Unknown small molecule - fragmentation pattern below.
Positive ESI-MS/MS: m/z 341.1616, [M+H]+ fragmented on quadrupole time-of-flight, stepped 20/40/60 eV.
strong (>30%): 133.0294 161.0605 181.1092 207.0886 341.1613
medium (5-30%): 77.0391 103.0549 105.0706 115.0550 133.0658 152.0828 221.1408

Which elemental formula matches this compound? C18H20N4O3. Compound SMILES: C=CCOc1ccccc1C(=O)N1CCC(c2cc(O)nc(N)n2)C1.
